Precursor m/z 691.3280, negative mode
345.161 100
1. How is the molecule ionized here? [2M-H]-
2. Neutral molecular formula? C22H22N2O2
3. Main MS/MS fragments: 345.161 C22H21N2O2-
4. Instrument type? Bruker timsTOF Pro 2
5. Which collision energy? 20 eV
6. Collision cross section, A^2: 256.1
